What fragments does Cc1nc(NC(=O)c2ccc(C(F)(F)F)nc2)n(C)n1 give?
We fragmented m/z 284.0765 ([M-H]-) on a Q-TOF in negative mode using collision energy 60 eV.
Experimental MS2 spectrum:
high (> 30 %): 68.9968 [CF3-],146.0226 [C6H3F3N-]
mid (5–30 %): 76.0201
CCS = 160.3
